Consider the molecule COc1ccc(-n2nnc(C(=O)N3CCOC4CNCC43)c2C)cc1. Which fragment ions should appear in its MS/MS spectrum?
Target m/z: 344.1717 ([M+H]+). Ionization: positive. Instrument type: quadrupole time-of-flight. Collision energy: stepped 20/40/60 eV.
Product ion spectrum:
strong (>30%): 147.069 [C7H7N4+] 160.077 188.074 344.173 [C17H22N5O3+]
medium (5-30%): 111.056 [C5H7N2O+] 117.058 122.061 [C7H8NO+] 145.054 148.076 155.082 [C7H11N2O2+] 162.092 173.050 175.064 [C8H7N4O+] 190.087
weak (<5%): 77.040 [C6H5+] 98.061 [C5H8NO+] 165.103 174.090 193.098 316.166
CCS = 191.0
